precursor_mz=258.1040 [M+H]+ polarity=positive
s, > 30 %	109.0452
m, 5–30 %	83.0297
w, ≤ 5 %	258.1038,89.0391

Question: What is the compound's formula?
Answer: C14H12FN3O
Question: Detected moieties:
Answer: nitrile, benzene ring, aryl fluoride
Question: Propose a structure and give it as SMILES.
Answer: C=C(C)c1nc(C#N)c(NCc2ccc(F)cc2)o1
Question: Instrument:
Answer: Bruker timsTOF Pro 2
Question: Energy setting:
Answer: stepped 20/40/60 eV
Question: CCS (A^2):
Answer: 164.2
